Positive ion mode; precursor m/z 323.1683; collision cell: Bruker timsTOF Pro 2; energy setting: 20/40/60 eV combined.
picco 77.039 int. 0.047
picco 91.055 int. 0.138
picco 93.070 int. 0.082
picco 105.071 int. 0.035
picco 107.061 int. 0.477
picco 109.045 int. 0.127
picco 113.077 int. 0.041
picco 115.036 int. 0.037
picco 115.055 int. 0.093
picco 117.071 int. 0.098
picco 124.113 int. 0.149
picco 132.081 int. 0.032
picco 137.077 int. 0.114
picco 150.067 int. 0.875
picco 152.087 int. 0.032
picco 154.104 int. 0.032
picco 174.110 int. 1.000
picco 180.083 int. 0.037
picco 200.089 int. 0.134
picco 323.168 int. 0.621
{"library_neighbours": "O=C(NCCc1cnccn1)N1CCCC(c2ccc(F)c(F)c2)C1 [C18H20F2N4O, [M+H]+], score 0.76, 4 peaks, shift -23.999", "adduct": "[M+H]+", "candidate_formulas": "C11H18N10O2 (-1.2 ppm), C16H20F2N4O (+1.6 ppm), C9H23N8O3P (-6.4 ppm), C10H23ClN8O2 (-6.9 ppm), C15H22N4O4 (-9.6 ppm); 31 CHNOPSFCl formulas within 10 ppm", "formula": "C16H20F2N4O", "fragments": "174.110 C9H14F2N+, 150.067 C7H8N3O+, 124.113 C8H14N+", "smiles": "C1(F)(F)CC12CC1CCC(C2)N1C(=O)NCCc1cnccn1"}
